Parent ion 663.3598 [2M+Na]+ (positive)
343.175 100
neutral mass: 320.1848
formula: C16H24N4O3
instrument: Bruker timsTOF Pro 2
collision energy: 20 eV
ccs: 245.7
